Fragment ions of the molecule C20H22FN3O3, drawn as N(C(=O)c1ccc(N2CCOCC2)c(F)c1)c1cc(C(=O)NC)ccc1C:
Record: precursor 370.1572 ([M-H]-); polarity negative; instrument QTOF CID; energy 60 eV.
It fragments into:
(75.0236,15)
(91.0199,90)
(116.0510,55)
(130.0658,36)
(131.0366,12)
(132.0456,100)
(160.0768,17)
(281.0968,18)
Ion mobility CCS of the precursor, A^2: 200.4
